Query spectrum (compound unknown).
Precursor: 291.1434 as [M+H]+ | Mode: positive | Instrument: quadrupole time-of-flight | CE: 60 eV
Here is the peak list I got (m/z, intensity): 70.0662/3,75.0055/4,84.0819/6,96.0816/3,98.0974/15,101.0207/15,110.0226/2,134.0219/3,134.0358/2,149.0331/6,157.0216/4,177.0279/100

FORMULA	C12H17F3N4O
SMILES	CN1CCCC1CNC(=O)c1cn(C)nc1C(F)(F)F
